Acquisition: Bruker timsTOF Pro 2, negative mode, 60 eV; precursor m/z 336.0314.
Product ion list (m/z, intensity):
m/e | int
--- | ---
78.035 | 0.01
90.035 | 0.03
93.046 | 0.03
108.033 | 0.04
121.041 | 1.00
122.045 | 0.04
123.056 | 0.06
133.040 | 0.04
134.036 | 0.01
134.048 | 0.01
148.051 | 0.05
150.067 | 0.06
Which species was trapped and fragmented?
[M-H]-
Provide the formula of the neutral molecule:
C15H13Cl2N3O2
Which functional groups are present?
amide; benzene ring; pyrimidine; aryl chloride
Structure, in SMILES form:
O=C(Cc1cccc(Cl)c1Cl)N1CCc2nc[nH]c(=O)c2C1
